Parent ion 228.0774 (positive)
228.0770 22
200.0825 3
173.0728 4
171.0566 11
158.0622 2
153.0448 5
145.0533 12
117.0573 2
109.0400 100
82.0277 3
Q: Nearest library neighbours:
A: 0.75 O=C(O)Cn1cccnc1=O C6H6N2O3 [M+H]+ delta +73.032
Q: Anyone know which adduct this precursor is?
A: [M+H-CH3OH]+
Q: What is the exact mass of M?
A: 259.0957
Q: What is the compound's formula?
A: C13H13N3O3
Q: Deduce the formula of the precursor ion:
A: C12H10N3O2+
Q: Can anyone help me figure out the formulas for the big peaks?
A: 171.0566 C10H7N2O+; 109.0400 C5H5N2O+
Q: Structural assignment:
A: c1(C(=O)Nc2cccc(C(=O)OC)c2)cnn(C)c1
Q: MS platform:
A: Bruker timsTOF Pro 2
Q: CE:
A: stepped 20/40/60 eV
Q: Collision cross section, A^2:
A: 150.2
